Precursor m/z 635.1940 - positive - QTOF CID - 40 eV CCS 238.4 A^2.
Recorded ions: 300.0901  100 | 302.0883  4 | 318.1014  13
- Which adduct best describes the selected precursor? [2M+H]+
- What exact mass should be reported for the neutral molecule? 317.0931
- Which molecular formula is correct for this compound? C16H16ClN3O2
- Structural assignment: C1CC(=O)NC(CNC(=O)c2ccc3ccc(Cl)cc3n2)C1
